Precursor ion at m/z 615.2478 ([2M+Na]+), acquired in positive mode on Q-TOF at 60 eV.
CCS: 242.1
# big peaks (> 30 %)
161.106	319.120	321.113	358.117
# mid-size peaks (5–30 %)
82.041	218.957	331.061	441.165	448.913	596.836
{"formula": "C15H21ClN2O2", "precursor_ion": "C30H42Cl2N4NaO4+", "groups": "amide; primary amine; benzene ring; piperidine; aryl chloride", "smiles": "CC1CC(N)CCN1C(=O)CCOc1cccc(Cl)c1"}
